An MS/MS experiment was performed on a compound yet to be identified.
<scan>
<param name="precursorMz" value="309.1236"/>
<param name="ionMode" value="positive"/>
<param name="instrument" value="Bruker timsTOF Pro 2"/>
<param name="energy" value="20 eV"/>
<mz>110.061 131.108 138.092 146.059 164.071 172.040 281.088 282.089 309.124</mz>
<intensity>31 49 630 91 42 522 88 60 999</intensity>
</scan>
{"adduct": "[M+H]+", "formula": "C18H16N2O3", "smiles": "c1cccc2c(=O)[nH]cc(C(=O)Nc3cccc(OCC)c3)c12"}
